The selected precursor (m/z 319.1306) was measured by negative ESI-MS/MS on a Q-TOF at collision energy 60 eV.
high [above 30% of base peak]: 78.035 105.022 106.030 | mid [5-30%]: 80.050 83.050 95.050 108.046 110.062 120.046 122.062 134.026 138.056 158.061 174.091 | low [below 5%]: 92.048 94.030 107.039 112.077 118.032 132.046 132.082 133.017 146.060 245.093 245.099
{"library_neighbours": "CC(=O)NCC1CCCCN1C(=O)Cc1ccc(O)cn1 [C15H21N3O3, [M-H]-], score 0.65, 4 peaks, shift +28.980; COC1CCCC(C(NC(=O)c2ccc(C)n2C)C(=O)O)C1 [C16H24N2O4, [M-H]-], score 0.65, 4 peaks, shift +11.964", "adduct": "[M-H]-", "candidate_formulas": "C16H20N2O5 (+2.0 ppm), C14H22F2N2O2S (+2.7 ppm), C16H21ClN4O (-7.8 ppm); 45 CHNOPSFCl formulas within 10 ppm", "formula": "C16H20N2O5", "smiles": "CCOC(=O)c1cc(NC(=O)C2CCCCC(=O)N2)ccc1O"}
